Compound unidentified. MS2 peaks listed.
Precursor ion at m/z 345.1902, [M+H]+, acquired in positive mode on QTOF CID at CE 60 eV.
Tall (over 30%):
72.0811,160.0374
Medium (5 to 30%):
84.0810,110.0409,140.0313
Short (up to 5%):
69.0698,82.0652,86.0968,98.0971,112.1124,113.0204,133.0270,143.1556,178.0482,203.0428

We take [M+H]+, so the intact neutral weighs 345.1902 - 1.0073 = 344.1829 Da.
Taking C16H23F3N4O from the 44 candidates at 10 ppm (+1.5 ppm error, RDBE 6).
Identify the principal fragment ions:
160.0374 C7H5F3N+, loss of C9H19N3O
84.0810 C5H10N+, loss of C11H14F3N3O
72.0811 C4H10N+, loss of C12H14F3N3O
Assigned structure CCN(C)CC1CCN(C(=O)NCc2cccc(C(F)(F)F)n2)C1; molecular formula C16H23F3N4O.
